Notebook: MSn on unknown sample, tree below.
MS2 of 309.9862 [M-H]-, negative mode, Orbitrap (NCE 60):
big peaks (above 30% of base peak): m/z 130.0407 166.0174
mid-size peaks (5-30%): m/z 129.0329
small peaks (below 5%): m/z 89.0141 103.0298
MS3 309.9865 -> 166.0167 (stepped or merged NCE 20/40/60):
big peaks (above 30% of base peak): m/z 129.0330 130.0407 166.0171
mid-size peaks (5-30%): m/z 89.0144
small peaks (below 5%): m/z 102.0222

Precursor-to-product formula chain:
C11H5ClN3O6- -(C4O6)-> C7H5ClN3-
Formula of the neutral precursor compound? C11H6ClN3O6. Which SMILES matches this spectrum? N#Cc1cc(NC(=O)C(=O)O)c(Cl)c(NC(=O)C(=O)O)c1. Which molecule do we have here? Lodoxamide.
